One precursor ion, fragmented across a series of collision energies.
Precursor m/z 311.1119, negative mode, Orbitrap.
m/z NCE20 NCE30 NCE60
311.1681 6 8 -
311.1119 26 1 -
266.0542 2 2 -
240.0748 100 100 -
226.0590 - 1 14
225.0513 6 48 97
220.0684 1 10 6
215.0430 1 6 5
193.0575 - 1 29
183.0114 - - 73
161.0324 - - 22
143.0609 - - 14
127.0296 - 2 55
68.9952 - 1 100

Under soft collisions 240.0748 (C11H9F3N3-) leads; under hard collisions 68.9952 (CF3-) leads.
Q: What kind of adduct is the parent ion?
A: [M-H]-
Q: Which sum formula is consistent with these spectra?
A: C14H15F3N4O
Q: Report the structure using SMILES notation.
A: C(C(=O)NCC)N(C)c1nc(C(F)(F)F)nc2ccccc12
